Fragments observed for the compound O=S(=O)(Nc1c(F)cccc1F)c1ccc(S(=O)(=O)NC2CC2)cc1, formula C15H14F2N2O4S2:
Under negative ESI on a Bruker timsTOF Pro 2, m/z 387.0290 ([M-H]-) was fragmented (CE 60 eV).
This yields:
+ (0-5%) at m/z 94.9965 [C5H3S-]	139.9939 [C6H4O2S-]	171.9873 [C6H3FNO2S-].
++ (5-30%) at m/z 87.0117 [C6HN-]	107.0188	163.0431	170.9797	182.0420	183.0496	190.9859	203.0554	247.0121.
+++ (30-100%) at m/z 127.0241	128.0320 [C6H4F2N-]	267.0176.
Collision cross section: 180.7
